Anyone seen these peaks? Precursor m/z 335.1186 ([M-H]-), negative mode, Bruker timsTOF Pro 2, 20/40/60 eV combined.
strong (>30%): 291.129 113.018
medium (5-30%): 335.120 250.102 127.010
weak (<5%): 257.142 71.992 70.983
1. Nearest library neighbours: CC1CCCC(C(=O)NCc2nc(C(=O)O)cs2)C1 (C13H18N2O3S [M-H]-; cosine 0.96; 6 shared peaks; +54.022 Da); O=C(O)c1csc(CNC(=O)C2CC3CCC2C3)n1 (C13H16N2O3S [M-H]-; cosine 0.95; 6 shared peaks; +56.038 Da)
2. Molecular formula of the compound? C15H20N4O3S
3. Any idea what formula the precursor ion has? C15H19N4O3S-
4. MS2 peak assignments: 291.129 C14H19N4OS-; 113.018 C4H5N2S-
5. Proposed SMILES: C(c1c(C)nn(C)c1C)C(C)C(=O)NCc1nc(C(=O)O)cs1
